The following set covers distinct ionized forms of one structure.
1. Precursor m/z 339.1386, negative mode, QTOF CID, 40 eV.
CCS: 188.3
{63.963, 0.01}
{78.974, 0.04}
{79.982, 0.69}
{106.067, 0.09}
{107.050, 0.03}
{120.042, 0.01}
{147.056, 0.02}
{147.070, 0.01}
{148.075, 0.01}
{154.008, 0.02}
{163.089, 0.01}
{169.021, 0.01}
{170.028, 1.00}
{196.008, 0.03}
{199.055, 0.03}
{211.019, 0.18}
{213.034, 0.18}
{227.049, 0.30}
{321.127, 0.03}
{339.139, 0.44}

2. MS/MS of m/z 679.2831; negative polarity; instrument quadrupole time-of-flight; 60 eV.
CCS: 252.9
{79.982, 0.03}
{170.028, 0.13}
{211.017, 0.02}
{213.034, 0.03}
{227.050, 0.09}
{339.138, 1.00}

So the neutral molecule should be 340.1459 from 339.1386 as [M-H]-, 340.1452 from 679.2831 as [2M-H]-.
Question: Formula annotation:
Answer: C16H24N2O4S
Question: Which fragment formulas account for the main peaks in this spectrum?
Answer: from the [2M-H]- precursor, 339.138 C16H23N2O4S-; 170.028 C7H8NO2S-
Question: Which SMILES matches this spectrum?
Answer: Cc1c(C(=O)NCC2(O)CCCCCC2)cccc1S(N)(=O)=O
Question: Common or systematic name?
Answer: N-[(1-hydroxycycloheptyl)methyl]-2-methyl-3-sulfamoylbenzamide
